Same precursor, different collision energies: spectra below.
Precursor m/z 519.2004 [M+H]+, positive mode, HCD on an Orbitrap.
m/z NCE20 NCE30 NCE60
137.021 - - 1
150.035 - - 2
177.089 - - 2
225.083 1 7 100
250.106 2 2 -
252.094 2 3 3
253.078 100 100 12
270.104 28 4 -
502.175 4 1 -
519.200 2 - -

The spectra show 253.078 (C15H10FN2O+) as the strongest signal at low energy, with 225.083 (C11H11F2N2O+) taking its place at high energy.
Fragments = 270.104 C15H13FN3O+; 253.078 C15H10FN2O+; 225.083 C11H11F2N2O+
Formula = C26H26F4N4O3
Smiles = NC(=O)C(CC1CC1)C(CCC(F)(F)F)C(=O)NC1N=C(c2ccccc2)c2cccc(F)c2NC1=O
